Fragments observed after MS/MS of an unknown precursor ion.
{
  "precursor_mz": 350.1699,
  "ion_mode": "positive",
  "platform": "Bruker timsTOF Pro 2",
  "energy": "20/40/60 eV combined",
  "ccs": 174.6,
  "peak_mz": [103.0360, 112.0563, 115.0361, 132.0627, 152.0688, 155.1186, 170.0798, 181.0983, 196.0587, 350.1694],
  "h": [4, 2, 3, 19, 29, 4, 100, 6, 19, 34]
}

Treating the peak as [M+H]+ leaves a neutral of 350.1699 - 1.0073 = 349.1626 Da.
50 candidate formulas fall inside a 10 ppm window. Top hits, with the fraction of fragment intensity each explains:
C11H24N7O4P -0.3 ppm, 99%
C10H20FN9O4 +1.1 ppm, 100%
C15H25F2N3O2S -2.7 ppm, 100%
C15H22F3N3O3 +3.7 ppm, 100%
C13H19N9O3 +4.4 ppm, 99%
Although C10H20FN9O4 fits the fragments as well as C15H22F3N3O3 does, the formula is C15H22F3N3O3 (+3.7 ppm, RDBE 5).
Can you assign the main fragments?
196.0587 C7H9F3NO2+, loss of C8H14N2O
170.0798 C6H11F3NO+, loss of C9H12N2O2
155.1186 C8H15N2O+, loss of C7H8F3NO2
152.0688 C6H9F3N+, loss of C9H14N2O3
132.0627 C6H8F2N+, loss of C9H15FN2O3
115.0361 C3H6F3O+, loss of C12H17N3O2
103.0360 C5H5F2+, loss of C10H18FN3O3
Each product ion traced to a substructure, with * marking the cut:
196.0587 *C(=O)N1CCC(O)(C(F)(F)F)CC1
170.0798 *N1CCC(O)(C(F)(F)F)CC1
155.1186 *NCCCc1c(C)noc1C
152.0688 *N1CCC(*)(C(F)(F)F)CC1
Hit: N-[3-(3,5-dimethyl-1,2-oxazol-4-yl)propyl]-4-hydroxy-4-(trifluoromethyl)piperidine-1-carboxamide, C15H22F3N3O3, FC(F)(F)C1(O)CCN(C(=O)NCCCc2c(C)noc2C)CC1
